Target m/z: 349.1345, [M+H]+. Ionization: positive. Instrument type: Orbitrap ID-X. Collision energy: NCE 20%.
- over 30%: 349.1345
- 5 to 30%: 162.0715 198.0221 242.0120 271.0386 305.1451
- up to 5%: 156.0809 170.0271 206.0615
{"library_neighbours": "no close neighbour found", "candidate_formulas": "C14H25N2O4PS (-0.1 ppm), C21H17FN2O2 (-0.5 ppm), C24H16N2O (+2.8 ppm), C11H23F2N2O6P (+3.0 ppm); 44 CHNOPSFCl formulas within 5 ppm", "formula": "C21H17FN2O2", "class": "Organoheterocyclic compounds > Indoles and derivatives > Indolyl carboxylic acids and derivatives", "smiles": "Cc1c(Cc2ccc3ccccc3n2)c2cc(F)ccc2n1CC(=O)O"}
